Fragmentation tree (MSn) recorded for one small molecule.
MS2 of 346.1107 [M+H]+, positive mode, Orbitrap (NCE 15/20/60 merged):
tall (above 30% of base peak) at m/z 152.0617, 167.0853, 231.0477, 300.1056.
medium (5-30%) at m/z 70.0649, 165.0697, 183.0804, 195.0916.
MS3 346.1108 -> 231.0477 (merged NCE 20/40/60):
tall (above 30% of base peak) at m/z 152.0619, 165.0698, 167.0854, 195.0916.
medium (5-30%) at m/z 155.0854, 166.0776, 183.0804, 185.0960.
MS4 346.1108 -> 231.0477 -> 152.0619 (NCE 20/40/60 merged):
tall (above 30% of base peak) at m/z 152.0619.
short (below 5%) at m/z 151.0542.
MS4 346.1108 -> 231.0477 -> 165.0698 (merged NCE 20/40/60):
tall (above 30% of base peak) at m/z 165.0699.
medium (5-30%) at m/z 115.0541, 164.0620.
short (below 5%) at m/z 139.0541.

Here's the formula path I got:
C18H20NO4S+ -(C5H9NO2)-> C13H11O2S+ -(CH3O2S)-> C12H8+
C18H20NO4S+ -(C5H9NO2)-> C13H11O2S+ -(H2O2S)-> C13H9+
Question: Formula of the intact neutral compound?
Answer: C18H19NO4S
Question: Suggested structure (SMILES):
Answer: Cc1ccc(-c2ccc(S(=O)(=O)N3CCCC3C(=O)O)cc2)cc1
